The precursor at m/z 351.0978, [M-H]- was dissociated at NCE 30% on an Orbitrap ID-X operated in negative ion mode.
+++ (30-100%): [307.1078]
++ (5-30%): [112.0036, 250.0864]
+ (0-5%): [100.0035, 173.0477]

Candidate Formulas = C15H20F3O4P (-0.2 ppm), C19H16N2O5 (-2.4 ppm), C10H18FN6O5P (-2.7 ppm), C12H21FN4O3S2 (+3.3 ppm), C10H23F2N2O5PS (+4.9 ppm); 51 CHNOPSFCl formulas within 5 ppm
Formula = C19H16N2O5
Smiles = Cc1nc(C(=O)NCC(=O)O)c(O)c2ccc(Oc3ccccc3)cc12
Name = Roxadustat
